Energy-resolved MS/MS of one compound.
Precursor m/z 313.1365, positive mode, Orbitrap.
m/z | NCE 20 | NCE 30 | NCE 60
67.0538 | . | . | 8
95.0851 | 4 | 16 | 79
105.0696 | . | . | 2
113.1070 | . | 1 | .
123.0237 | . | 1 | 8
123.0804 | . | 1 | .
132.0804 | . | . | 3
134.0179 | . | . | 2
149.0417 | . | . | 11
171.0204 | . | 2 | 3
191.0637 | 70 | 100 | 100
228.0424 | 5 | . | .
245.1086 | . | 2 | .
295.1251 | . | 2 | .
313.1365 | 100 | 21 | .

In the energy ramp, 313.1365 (C18H21N2OS+) starts as the base peak and 191.0637 (C10H11N2S+) ends as it.
1. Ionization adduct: [M+H]+
2. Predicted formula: C18H20N2OS
3. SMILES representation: C1C2CCC1C(C(=O)Nc1nc(-c3ccccc3)c(C)s1)C2
